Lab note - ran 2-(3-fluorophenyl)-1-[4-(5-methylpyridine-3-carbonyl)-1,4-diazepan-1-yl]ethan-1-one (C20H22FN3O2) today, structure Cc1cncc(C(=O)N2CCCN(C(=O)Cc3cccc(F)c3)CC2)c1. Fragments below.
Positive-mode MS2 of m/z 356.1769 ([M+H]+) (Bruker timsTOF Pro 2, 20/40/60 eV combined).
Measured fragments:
strong (>30%): 106.066 123.024 356.177 [C20H23FN3O2+]
medium (5-30%): 95.030 [C6H4F+] 108.081 [C7H10N+] 134.060 [C8H8NO+] 159.055 [C9H7N2O+]
weak (<5%): 80.051 133.064 187.073
CCS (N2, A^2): 183.6
